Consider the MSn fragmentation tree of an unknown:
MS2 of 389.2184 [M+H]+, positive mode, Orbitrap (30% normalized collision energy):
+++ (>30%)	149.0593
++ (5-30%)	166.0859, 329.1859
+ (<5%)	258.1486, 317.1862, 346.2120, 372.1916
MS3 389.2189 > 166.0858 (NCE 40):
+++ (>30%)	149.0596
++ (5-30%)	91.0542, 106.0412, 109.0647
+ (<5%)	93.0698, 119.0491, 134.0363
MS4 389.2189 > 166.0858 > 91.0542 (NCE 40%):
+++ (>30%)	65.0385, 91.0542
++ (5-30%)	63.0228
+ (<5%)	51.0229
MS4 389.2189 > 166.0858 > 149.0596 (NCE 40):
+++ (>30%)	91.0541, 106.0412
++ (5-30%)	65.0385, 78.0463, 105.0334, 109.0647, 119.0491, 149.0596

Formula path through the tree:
C20H29N4O4+ -(C11H17N3O2)-> C9H12NO2+ -(C2H5NO2)-> C7H7+
C20H29N4O4+ -(C11H17N3O2)-> C9H12NO2+ -(H3N)-> C9H9O2+
1. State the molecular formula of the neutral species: C20H28N4O4
2. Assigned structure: COc1cc(C)ccc1C(=O)N1CCC2(NC(=O)CCNC(N)=O)CCCC12
